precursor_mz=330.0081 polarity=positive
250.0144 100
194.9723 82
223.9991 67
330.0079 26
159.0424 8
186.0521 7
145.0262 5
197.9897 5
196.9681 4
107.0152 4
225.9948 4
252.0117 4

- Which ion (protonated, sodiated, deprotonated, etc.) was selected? [M+H]+
- What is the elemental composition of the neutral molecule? C10H10F3NO4S2
- Deduced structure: c1(F)c(S(=O)(=O)N2CC(S(C)(=O)=O)C2)ccc(F)c1F
- Structure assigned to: 3-methanesulfonyl-1-(2,3,4-trifluorobenzenesulfonyl)azetidine
- Instrument: Bruker timsTOF Pro 2
- Energy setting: 20 eV
- CCS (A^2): 160.7
